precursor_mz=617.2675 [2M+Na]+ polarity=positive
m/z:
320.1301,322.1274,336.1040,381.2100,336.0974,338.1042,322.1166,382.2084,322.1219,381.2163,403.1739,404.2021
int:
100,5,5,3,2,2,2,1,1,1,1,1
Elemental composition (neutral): C15H23NO3S. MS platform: Bruker timsTOF Pro 2. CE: stepped 20/40/60 eV. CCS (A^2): 264.2.
